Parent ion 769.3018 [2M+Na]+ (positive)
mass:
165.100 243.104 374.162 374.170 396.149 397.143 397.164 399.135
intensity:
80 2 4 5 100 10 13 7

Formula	C18H23N5O2S
Fragments	165.100 C7H14N2NaO+
Smiles	Cc1cc(C)cc(-c2nnc(NC(=O)N3CCNC(=O)C3C(C)C)s2)c1
Instrument	Bruker timsTOF Pro 2
Collision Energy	40 eV
Ccs	276.2
